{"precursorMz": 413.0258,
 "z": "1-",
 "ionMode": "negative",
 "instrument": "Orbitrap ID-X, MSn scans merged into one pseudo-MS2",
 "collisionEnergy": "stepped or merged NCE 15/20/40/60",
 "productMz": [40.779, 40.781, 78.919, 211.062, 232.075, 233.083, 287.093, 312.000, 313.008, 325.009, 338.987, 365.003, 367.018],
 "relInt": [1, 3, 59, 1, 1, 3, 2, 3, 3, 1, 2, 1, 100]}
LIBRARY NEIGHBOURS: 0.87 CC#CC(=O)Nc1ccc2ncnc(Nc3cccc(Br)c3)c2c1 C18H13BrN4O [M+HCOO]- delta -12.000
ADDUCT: [M+HCOO]-
NEUTRAL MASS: 368.0273
FORMULA: C17H13BrN4O
PRECURSOR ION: C18H14BrN4O3-
FRAGMENTS: 367.018 C17H12BrN4O-; 233.083 C14H9N4-; 78.919 Br-
DIAGNOSTIC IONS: 78.919 = bromide
CLASS: Diazanaphthalenes / Benzodiazines
NP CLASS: Alkaloids > Anthranilic acid alkaloids
SMILES: C=CC(=O)Nc1ccc2ncnc(Nc3cccc(Br)c3)c2c1
REPORTED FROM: Homo sapiens
